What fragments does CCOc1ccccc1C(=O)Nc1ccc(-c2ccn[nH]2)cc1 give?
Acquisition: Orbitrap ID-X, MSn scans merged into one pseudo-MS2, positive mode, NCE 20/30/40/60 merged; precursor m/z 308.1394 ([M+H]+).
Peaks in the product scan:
m/z = 149.0593 121.0645 121.0282 65.0385 308.1393 95.0490 103.0541 93.0697 131.0489 51.0229 77.0385 91.0541 121.0394 105.0446 160.0868 111.0439
I = 1.00 0.54 0.46 0.46 0.34 0.22 0.17 0.13 0.13 0.13 0.11 0.09 0.08 0.08 0.06 0.05
